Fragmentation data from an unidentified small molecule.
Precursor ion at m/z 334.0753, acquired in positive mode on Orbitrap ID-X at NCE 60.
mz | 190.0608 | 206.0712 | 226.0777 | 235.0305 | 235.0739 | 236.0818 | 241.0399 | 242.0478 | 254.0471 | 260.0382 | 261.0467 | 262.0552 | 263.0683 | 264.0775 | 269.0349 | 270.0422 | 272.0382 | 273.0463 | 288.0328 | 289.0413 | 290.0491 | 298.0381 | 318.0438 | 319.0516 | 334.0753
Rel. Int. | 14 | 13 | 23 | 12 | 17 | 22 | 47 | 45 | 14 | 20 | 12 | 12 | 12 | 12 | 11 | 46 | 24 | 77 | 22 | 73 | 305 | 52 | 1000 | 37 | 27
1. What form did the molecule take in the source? [M+H]+
2. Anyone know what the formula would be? C16H13ClFN3O2
3. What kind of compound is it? Diazanaphthalenes / Benzodiazines
4. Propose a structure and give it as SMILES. COc1cc2ncnc(Nc3ccc(Cl)cc3F)c2cc1OC
